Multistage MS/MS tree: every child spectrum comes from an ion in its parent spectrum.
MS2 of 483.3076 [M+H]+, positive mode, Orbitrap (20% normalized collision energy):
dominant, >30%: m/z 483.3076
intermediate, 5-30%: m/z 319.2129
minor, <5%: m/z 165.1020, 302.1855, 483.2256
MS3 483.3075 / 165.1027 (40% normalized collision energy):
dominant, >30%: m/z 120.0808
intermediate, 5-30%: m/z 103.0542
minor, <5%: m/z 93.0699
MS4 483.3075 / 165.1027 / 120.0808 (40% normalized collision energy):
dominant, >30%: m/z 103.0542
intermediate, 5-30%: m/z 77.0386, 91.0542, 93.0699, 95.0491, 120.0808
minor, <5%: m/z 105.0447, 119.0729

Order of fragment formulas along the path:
C26H39N6O3+, minus C17H26N4O2 gives C9H13N2O+, minus CH3NO gives C8H10N+
{"formula": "C26H38N6O3", "class": "Carboxylic acids and derivatives / Amino acids, peptides, and analogues", "smiles": "NC(=O)C(Cc1ccccc1)NC(=O)C(CCCN=C(N)N)NC(=O)C12CC3CC(CC(C3)C1)C2"}
